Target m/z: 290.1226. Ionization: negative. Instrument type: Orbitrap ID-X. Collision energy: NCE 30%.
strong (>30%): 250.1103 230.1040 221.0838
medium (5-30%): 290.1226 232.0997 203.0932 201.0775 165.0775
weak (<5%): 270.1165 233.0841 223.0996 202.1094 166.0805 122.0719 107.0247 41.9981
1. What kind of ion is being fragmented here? [M-H]-
2. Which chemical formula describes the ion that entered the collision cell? C11H15F3N5O-
3. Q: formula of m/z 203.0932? C10H11N4O-
4. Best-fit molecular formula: C11H16F3N5O
5. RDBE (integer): 5
6. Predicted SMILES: NCCC(NC(=O)c1n[nH]c2c1CNCC2)C(F)(F)F
